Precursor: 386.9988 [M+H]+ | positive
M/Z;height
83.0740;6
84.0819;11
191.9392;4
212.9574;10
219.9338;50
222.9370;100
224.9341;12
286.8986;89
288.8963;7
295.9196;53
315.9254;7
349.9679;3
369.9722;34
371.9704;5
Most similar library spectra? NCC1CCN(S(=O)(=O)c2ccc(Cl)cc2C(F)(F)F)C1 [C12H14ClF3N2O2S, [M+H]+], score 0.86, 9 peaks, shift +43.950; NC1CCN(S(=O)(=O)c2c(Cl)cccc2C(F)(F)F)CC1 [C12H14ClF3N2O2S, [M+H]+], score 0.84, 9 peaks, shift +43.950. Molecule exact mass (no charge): 385.9911. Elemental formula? C12H14BrF3N2O2S. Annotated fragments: 295.9196 C8H5BrF2NO2S+, 286.8986 C7H3BrF3O2S+, 222.9370 C7H3BrF3+. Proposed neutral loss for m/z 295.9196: C4H10FN. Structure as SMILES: NCC1CCCN1S(=O)(=O)c1ccc(Br)cc1C(F)(F)F. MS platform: Bruker timsTOF Pro 2. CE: 40 eV. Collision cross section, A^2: 171.6.
